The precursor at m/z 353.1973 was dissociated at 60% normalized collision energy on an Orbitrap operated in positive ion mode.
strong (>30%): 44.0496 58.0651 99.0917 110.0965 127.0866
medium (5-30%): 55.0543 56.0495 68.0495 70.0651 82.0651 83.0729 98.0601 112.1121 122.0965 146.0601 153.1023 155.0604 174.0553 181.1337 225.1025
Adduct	[M+H]+
Fragments	146.0601 C9H8NO+; 127.0866 C6H11N2O+; 110.0965 C7H12N+; 99.0917 C5H11N2+; 83.0729 C5H9N+; 58.0651 C3H8N+; 55.0543 C4H7+; 44.0496 C2H6N+
Diagnostic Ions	70.0651 = pyrrolinium (proline/pyrrolidine immonium)
Formula	C20H24N4O2
Rdbe	11
Smiles	CN1CCC(N2CCC(NC(=O)c3nccc4ccccc34)CC2)C1=O
